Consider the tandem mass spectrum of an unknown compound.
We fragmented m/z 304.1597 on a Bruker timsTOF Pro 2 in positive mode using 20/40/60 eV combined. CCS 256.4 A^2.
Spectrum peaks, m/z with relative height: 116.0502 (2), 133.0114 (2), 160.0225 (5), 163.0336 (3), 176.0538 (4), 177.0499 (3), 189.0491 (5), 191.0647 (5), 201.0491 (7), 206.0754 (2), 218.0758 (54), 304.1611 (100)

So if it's [M+H]+, the molecule itself is 304.1597 - 1.0073 = 303.1524 Da.
Candidates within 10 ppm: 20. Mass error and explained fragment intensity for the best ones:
C9H20F3N5O3 +2.0 ppm, 97%
C15H21N5S +2.2 ppm, 100%
C14H23ClFN3O +3.5 ppm, 82%
Most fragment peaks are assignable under C15H21N5S, so it is kept (+2.2 ppm, RDBE 8).
Assigned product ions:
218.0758 C11H12N3S+, loss of C4H10N2
201.0491 C11H9N2S+, loss of C4H13N3
191.0647 C10H11N2S+, loss of C5H11N3
189.0491 C10H9N2S+, loss of C5H13N3
Bond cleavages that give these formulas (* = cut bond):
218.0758 *Cc1nc(N)c2c3c(sc2n1)CCCC3
201.0491 *Cc1nc(*)c2c3c(sc2n1)CCCC3
191.0647 *c1nc(*)c2c3c(sc2n1)CCCC3
189.0491 *c1nc(*)c2c3c(sc2n1)CCCC3
ID: Nc1nc(CN2CCNCC2)nc2sc3c(c12)CCCC3  FORMULA: C15H21N5S
